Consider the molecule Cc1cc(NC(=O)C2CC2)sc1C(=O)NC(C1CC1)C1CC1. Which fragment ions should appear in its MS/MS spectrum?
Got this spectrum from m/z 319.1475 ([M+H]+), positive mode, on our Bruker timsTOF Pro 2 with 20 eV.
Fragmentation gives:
208.0435 <100> C10H10NO2S+ | 95.0862 <98> C7H11+ | 319.1479 <79> C17H23N2O2S+ | 140.0174 <18> C6H6NOS+ | 67.0548 <10> C5H7+ | 210.0405 <7> | 93.0703 <6> C7H9+ | 225.0688 <6> C10H13N2O2S+ | 112.1128 <5> C7H14N+
Collision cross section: 180.0
